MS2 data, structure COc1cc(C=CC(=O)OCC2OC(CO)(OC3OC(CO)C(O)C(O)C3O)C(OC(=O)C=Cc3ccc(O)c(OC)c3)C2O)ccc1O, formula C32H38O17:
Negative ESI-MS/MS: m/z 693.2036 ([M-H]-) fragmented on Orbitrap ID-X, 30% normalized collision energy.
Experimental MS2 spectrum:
[160.0165,0.06] "C9H4O3-"
[175.0397,1.00] "C10H7O3-"
[193.0501,0.14] "C10H9O4-"
[265.0703,0.03] "C13H13O6-"
[337.0912,0.02] "C16H17O8-"
